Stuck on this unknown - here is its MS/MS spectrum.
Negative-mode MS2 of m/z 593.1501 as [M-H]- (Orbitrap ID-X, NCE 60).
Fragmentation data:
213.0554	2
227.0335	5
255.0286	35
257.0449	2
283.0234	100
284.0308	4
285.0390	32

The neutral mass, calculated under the [M-H]- assumption, is 593.1501 + 1.0073 = 594.1574 Da.
Filtering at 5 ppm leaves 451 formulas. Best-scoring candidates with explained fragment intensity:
C26H25F3N4O9 0.0 ppm, 100%
C32H32ClO7P -0.1 ppm, 100%
C32H26N4O6S +0.1 ppm, 100%
C33H32Cl2O6 -0.4 ppm, 100%
C27H30O15 -1.8 ppm, 100%
Equal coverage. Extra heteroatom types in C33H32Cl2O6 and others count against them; C27H30O15 stands (-1.8 ppm, RDBE 13).
Observed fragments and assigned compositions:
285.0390 C15H9O6-, loss of C12H20O9
284.0308 C15H8O6-, loss of C12H21O9
283.0234 C15H7O6-, loss of C12H22O9
255.0286 C14H7O5-, loss of C13H22O10
Verdict: CC1OC(Oc2cc(O)c3c(=O)c(OC4OC(CO)C(O)C(O)C4O)c(-c4ccc(O)cc4)oc3c2)C(O)C(O)C1O (formula C27H30O15).
Where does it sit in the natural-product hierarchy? Shikimates and Phenylpropanoids; Flavonoids
Taxa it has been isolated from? Vicia faba, Arabidopsis thaliana, Sinocrassula indica, Cleome droserifolia, among others
